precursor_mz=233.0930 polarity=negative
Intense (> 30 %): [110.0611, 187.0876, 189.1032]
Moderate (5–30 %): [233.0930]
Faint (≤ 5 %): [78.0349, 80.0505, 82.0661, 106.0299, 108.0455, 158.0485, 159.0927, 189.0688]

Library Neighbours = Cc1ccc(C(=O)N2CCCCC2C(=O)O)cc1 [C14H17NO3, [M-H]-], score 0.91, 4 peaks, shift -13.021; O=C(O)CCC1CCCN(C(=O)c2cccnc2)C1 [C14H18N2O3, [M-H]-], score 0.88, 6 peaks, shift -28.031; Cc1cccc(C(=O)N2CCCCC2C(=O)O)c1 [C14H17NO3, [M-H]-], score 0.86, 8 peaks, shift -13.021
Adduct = [M-H]-
Candidate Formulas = C10H16F2N2S (+0.2 ppm), C12H14N2O3 (-0.7 ppm), C7H15ClN6O (+2.9 ppm); 5 CHNOPSFCl formulas within 5 ppm
Formula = C12H14N2O3
Fragments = 189.1032 C11H13N2O-; 187.0876 C11H11N2O-; 110.0611 C6H8NO-
Neutral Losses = CO2 (carbon dioxide) to 189.1032; CH2O2 (formic acid (or H2O + CO)) to 187.0876
Groups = carboxylic acid; amide; pyridine; piperidine
Smiles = O=C(O)C1CCCCN1C(=O)c1cccnc1
Instrument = Orbitrap ID-X
Collision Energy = NCE 30
